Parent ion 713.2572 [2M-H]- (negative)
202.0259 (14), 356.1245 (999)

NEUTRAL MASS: 357.1325
FORMULA: C18H19N3O5
SMILES: COC(=O)C1(C(=O)Nc2cccc(-c3noc(=O)[nH]3)c2)CC2(CCC2)C1
NAME: methyl 2-{[3-(5-oxo-4,5-dihydro-1,2,4-oxadiazol-3-yl)phenyl]carbamoyl}spiro[3.3]heptane-2-carboxylate
INSTRUMENT: Bruker timsTOF Pro 2
COLLISION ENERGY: 20 eV
CCS: 276.1
